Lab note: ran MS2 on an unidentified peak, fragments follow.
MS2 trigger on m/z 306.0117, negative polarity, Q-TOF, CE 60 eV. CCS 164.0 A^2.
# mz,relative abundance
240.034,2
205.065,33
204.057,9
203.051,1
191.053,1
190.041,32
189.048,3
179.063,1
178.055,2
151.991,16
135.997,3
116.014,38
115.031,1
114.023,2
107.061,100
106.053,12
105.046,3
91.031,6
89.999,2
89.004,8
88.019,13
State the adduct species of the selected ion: [M-H]-. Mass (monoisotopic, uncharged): 307.0182. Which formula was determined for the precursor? C13H9ClN3O2S-. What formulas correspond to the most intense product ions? 107.061 C6H7N2-; 106.053 C6H6N2-; 88.019 C6H2N-. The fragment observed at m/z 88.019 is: C6H2N-. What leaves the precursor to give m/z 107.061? C7H2ClNO2S. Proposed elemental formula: C13H10ClN3O2S. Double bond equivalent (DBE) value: 10. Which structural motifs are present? aniline nitrogen; nitrile; sulfonamide; benzene ring; pyridine; aryl chloride. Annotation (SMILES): N#Cc1ccc(S(=O)(=O)Nc2ccncc2C)cc1Cl. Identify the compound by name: 3-chloro-4-cyano-N-(3-methylpyridin-4-yl)benzene-1-sulfonamide.
